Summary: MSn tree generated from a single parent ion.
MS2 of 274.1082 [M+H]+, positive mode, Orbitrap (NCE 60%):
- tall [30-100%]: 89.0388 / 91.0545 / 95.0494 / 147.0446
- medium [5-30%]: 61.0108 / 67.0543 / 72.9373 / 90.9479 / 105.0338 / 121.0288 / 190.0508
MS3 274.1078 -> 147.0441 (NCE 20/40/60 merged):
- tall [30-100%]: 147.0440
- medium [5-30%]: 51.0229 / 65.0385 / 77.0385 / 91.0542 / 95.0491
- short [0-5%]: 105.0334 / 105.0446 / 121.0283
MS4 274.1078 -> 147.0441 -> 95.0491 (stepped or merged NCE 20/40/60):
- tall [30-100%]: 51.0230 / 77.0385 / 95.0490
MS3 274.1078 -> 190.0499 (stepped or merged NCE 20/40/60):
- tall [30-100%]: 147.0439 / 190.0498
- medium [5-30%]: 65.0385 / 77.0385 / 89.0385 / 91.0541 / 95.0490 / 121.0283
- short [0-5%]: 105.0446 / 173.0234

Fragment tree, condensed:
C15H16NO4+ -(C6H9NO2)-> C9H7O2+ -(C3O)-> C6H7O+
C15H16NO4+ -(C5H8O)-> C10H8NO3+
From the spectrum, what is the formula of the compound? C15H15NO4
Structure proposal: O=C(NCC1(O)CCC1)c1cc(=O)c2ccccc2o1
